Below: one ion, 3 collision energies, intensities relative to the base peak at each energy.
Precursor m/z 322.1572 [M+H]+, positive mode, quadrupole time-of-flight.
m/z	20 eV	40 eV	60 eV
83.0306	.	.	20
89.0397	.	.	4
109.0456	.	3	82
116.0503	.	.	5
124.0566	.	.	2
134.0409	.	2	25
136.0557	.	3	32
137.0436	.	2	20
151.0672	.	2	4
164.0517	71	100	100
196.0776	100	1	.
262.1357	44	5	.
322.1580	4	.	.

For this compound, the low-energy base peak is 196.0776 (C10H11FNO2+) and the high-energy base peak is 164.0517 (C9H7FNO+).
- Identify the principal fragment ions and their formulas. 262.1357 C14H17FN3O+, 196.0776 C10H11FNO2+, 164.0517 C9H7FNO+, 136.0557 C8H7FN+, 134.0409 C8H5FN+, 109.0456 C7H6F+
- Top-ranked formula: C16H20FN3O3
- Structural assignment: COC(=O)c1cc(F)c(C)c(NCc2nnc(C(C)(C)C)o2)c1
- Molecule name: methyl 3-{[(5-tert-butyl-1,3,4-oxadiazol-2-yl)methyl]amino}-5-fluoro-4-methylbenzoate
